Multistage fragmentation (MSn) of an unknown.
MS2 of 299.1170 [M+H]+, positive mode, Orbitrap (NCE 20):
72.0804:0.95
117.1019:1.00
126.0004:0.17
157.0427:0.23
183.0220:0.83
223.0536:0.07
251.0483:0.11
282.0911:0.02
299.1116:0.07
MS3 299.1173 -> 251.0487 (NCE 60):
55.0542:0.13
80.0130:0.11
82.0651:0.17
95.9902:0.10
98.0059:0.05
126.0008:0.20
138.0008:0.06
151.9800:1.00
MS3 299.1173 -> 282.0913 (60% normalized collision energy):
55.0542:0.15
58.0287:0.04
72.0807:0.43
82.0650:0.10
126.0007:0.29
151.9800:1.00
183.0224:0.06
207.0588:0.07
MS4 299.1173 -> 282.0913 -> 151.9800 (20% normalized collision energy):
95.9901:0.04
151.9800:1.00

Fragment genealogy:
C12H19N4O3S+ -(CH8N2)-> C11H11N2O3S+
C12H19N4O3S+ -(H3N)-> C12H16N3O3S+ -(C6H14N2O)-> C6H2NO2S+
1. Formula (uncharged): C12H18N4O3S
2. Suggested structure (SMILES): CNC(=O)c1ccsc1NC(=O)NC(C(N)=O)C(C)C
